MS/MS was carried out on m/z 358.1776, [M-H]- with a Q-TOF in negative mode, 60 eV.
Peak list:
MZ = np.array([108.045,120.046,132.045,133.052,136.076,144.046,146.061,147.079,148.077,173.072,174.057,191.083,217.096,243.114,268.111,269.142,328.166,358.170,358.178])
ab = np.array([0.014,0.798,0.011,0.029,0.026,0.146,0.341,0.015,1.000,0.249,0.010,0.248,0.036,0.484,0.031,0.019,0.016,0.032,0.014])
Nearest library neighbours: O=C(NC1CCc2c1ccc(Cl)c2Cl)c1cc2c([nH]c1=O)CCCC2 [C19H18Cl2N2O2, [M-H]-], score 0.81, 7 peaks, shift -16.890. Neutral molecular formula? C19H25N3O4. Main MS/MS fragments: 243.114 C14H15N2O2-; 217.096 C12H13N2O2-; 191.083 C10H11N2O2-; 173.072 C10H9N2O-; 148.077 C9H10NO-; 146.061 C9H8NO-; 144.046 C9H6NO-; 120.046 C7H6NO-. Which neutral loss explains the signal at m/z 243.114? C5H9NO2. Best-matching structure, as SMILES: O=C1CCC(NC(=O)c2cc3c([nH]c2=O)CCCC3)C(C2CCCO2)N1.
